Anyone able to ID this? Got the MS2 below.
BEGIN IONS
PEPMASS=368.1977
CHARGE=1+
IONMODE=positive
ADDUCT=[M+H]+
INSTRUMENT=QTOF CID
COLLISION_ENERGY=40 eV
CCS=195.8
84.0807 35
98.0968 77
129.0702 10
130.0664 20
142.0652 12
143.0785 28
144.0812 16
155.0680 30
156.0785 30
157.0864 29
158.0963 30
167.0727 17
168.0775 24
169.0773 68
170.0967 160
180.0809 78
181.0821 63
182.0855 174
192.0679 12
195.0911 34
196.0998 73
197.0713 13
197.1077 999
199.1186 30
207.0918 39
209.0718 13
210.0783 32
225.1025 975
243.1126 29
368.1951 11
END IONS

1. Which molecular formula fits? C21H25N3O3
2. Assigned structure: c1(-n2ncc(C(=O)OCC(=O)N3CCCCC3)c2C2CC2)ccccc1C
